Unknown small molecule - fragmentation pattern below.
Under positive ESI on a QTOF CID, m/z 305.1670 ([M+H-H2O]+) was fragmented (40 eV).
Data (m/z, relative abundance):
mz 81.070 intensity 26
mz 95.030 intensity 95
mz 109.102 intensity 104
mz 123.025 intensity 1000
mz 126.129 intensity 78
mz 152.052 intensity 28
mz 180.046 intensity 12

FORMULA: C17H23FN2O3
RDBE: 7
SMILES: C1(O)(CNC(=O)CNC(=O)c2ccc(F)cc2)CCCCCC1
